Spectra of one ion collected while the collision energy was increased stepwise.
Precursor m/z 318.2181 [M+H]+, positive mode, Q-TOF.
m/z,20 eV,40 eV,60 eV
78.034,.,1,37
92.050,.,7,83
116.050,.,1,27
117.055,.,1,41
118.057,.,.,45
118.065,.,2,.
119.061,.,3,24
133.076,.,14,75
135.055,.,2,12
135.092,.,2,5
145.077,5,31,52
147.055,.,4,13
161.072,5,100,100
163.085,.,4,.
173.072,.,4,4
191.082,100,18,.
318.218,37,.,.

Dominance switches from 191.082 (C10H11N2O2+) to 161.072 (C9H9N2O+) across the collision energy range.
Q: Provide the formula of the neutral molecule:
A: C18H27N3O2
Q: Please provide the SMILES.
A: CC1CCC(N(C)C(=O)c2cccnc2N2CCOCC2)CC1
